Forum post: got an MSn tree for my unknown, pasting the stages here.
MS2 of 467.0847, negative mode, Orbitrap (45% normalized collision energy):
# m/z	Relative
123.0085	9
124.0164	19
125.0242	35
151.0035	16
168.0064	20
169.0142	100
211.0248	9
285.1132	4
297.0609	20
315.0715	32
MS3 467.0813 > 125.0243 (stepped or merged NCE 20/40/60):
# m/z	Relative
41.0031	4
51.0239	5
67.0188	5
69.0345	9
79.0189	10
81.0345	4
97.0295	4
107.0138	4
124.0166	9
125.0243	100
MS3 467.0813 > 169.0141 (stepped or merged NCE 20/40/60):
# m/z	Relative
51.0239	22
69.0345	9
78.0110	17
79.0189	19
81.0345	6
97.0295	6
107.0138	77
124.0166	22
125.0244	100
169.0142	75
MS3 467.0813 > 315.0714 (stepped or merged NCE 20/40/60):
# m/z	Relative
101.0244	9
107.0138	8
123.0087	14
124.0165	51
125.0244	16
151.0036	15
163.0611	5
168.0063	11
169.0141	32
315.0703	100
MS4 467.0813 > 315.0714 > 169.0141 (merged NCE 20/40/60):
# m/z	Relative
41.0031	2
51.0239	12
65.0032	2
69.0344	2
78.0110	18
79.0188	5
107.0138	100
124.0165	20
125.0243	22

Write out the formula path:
C20H19O13- -(C14H14O10)-> C6H5O3-
C20H19O13- -(C13H14O8)-> C7H5O5-
C20H19O13- -(C7H4O4)-> C13H15O9- -(C6H10O4)-> C7H5O5-
{"adduct": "[M-H]-", "formula": "C20H20O13", "np_class": "Shikimates and Phenylpropanoids; Phenolic acids (C6-C1); Gallotannins", "smiles": "C1OC(COC(=O)c2cc(O)c(O)c(O)c2)C(O)C(O)C1OC(=O)c1cc(O)c(O)c(O)c1", "name": "Ginnalin a"}
